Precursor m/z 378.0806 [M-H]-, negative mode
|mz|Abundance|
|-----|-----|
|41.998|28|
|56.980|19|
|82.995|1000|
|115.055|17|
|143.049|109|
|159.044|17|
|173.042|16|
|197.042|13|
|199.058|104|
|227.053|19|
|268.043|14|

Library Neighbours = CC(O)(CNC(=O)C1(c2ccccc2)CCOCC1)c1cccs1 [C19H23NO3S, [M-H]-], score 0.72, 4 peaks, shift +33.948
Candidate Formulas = C21H17NO4S (+0.1 ppm), C12H16F6N3O2P (-1.5 ppm), C11H26NO7PS2 (-2.5 ppm), C22H13N5S (-3.4 ppm), C11H18FN7O3S2 (-4.7 ppm); 72 CHNOPSFCl formulas within 5 ppm
Formula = C21H17NO4S
Smiles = Cc1ccc(C(O)=C2C(=O)C(=O)N(Cc3ccco3)C2c2cccs2)cc1
Instrument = Orbitrap ID-X
Collision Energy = 60% (normalized)
